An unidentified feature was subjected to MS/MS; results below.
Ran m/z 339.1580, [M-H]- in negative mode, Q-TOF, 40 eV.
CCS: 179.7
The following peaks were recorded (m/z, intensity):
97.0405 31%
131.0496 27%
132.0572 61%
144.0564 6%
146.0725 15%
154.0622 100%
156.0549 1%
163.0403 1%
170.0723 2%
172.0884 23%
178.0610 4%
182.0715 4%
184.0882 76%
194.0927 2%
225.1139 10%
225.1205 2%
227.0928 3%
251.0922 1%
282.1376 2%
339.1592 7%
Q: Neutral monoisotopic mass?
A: 340.1648
Q: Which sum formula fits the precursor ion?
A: C17H19N6O2-
Q: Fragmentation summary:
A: 184.0882 C11H10N3-; 178.0610 C8H8N3O2-; 172.0884 C10H10N3-; 154.0622 C6H8N3O2-; 146.0725 C8H8N3-; 144.0564 C8H6N3-; 132.0572 C7H6N3-; 97.0405 C4H5N2O-
Q: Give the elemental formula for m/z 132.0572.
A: C7H6N3-
Q: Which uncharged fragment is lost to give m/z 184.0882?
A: C6H9N3O2
Q: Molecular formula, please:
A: C17H20N6O2
Q: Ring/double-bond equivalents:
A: 11
Q: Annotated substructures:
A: benzene ring, pyrrolidine, imidazole, pyrimidine
Q: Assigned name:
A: 6-[(3R)-3-[(1H-1,3-benzodiazol-2-yl)amino]pyrrolidin-1-yl]-1,3-dimethyl-1,2,3,4-tetrahydropyrimidine-2,4-dione
Q: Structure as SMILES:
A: c1c(N2CCC(Nc3nc4ccccc4[nH]3)C2)n(C)c(=O)n(C)c1=O
